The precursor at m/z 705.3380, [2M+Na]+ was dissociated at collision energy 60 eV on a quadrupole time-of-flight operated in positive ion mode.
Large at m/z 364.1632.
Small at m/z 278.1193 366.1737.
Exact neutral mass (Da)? 341.1739. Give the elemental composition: C19H23N3O3. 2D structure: c1(C(=O)N(CCC(=O)OC)c2ccccc2C)cnn2c1CCCC2. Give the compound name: methyl 3-[N-(2-methylphenyl)-1-{4H,5H,6H,7H-pyrazolo[1,5-a]pyridin-3-yl}formamido]propanoate.
